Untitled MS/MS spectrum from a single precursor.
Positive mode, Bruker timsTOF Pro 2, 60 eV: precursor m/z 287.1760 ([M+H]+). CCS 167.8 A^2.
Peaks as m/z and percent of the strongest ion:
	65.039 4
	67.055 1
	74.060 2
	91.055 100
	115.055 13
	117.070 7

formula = C17H22N2O2
smiles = O=C(NC1CC=CC1)N1CCOC(Cc2ccccc2)C1
